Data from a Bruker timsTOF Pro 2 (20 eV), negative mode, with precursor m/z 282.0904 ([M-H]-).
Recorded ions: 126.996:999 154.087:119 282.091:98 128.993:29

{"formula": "C14H18ClNO3", "fragments": "154.087 C8H12NO2-, 126.996 C6H4ClO-", "smiles": "Clc1ccccc1OCCN1CCCC(C(=O)O)C1", "name": "1-[2-(2-chlorophenoxy)ethyl]piperidine-3-carboxylic acid"}
